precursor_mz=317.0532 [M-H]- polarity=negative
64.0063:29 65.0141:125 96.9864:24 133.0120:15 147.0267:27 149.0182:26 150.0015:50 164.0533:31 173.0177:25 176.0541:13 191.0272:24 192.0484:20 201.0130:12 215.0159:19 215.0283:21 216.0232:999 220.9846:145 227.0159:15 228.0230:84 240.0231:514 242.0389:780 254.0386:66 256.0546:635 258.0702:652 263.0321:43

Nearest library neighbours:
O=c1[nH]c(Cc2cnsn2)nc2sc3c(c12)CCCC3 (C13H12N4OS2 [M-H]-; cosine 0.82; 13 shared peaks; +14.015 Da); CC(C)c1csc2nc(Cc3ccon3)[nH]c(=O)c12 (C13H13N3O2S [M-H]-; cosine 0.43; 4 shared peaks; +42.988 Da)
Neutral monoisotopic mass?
318.0609
Formula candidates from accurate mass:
C14H14N4OS2 (-1.3 ppm), C16H15ClN2OS (+3.5 ppm), C17H13F2O2P (-5.2 ppm), C14H11FN4O2S (+5.7 ppm), C11H12F6N2S (-6.5 ppm); 79 CHNOPSFCl formulas within 10 ppm
Which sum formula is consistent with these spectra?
C14H14N4OS2
Structural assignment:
CC1CCc2c(sc3nc(Cc4cnsn4)[nH]c(=O)c23)C1
Which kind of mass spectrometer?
Bruker timsTOF Pro 2
Energy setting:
60 eV
CCS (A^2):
174.5
